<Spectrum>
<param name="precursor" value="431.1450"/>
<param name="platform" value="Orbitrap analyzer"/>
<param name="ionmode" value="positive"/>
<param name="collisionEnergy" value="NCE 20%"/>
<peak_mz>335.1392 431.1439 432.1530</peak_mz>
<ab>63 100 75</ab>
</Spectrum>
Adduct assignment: [M]+. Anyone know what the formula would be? C20H25N5O2S2.
